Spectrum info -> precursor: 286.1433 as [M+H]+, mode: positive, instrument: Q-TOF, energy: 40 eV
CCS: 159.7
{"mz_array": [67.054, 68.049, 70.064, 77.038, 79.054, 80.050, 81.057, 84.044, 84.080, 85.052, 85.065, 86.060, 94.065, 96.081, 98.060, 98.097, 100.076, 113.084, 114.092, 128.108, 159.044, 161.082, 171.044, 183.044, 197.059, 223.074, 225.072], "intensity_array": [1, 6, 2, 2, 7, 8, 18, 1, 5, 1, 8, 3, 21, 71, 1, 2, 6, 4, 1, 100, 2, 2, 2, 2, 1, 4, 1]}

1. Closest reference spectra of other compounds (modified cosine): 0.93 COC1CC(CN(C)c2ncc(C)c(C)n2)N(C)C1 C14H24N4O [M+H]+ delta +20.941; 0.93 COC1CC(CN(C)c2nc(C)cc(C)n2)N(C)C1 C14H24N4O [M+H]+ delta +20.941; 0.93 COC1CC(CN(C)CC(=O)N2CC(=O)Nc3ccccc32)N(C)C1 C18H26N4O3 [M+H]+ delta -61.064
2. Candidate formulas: C12H20ClN5O (+1.4 ppm), C9H21ClFN5O2 (-2.7 ppm), C10H19N7OS (-4.1 ppm), C13H15N7O (+7.8 ppm); 25 CHNOPSFCl formulas within 10 ppm
3. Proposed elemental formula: C12H20ClN5O
4. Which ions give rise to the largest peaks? 128.108 C7H14NO+, 100.076 C5H10NO+, 96.081 C6H10N+, 94.065 C6H8N+, 85.065 C5H9O+, 81.057 C5H7N+, 80.050 C5H6N+, 79.054 C6H7+
5. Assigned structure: COC1CC(CN(C)c2ncnc(N)c2Cl)N(C)C1
